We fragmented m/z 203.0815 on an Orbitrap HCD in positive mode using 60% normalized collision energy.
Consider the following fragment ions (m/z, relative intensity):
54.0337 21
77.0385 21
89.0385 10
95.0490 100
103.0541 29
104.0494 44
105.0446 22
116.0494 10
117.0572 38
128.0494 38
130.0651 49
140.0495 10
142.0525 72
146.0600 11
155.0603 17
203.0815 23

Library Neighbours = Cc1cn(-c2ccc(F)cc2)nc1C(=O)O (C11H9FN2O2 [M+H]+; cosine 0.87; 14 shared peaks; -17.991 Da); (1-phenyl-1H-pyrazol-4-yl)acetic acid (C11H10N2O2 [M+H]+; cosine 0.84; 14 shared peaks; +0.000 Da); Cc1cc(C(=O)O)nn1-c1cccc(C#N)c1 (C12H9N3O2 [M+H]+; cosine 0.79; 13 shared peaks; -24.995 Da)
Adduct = [M+H]+
Neutral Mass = 202.0742
Formula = C11H10N2O2
Precursor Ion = C11H11N2O2+
Fragments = 155.0603 C10H7N2+; 142.0525 C9H6N2+; 140.0495 C10H6N+; 128.0494 C9H6N+; 77.0385 C6H5+
Diagnostic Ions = 77.0385 = phenyl
Groups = carboxylic acid; benzene ring; pyrazole
Smiles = Cc1cn(-c2ccccc2)nc1C(=O)O
